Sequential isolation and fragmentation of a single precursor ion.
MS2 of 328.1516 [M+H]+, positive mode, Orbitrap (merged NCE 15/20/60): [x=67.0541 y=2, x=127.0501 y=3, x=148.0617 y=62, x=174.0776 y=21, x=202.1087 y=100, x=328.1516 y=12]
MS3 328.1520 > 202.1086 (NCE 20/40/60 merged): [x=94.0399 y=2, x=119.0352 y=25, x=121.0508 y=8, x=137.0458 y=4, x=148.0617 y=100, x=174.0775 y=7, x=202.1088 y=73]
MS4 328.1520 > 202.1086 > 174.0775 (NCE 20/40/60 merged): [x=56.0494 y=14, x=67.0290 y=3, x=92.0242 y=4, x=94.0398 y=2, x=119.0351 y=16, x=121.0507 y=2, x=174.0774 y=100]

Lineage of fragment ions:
C15H18N7O2+ -(C5H6N2O2)-> C10H12N5+ -(C2H4)-> C8H8N5+
1. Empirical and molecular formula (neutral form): C15H17N7O2
2. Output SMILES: [nH]1cnc2ncnc(N3CCC(Oc4ncc(OC)cn4)CC3)c12
